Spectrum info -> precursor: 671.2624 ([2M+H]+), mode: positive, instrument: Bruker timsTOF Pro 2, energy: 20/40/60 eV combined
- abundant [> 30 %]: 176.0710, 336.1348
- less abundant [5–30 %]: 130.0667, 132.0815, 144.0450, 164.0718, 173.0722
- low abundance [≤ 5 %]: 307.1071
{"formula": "C19H17N3O3", "smiles": "O=C(NCc1ccc(N2CCOC2=O)cc1)c1cc2ccccc2[nH]1", "name": "N-{[4-(2-oxo-1,3-oxazolidin-3-yl)phenyl]methyl}-1H-indole-2-carboxamide"}
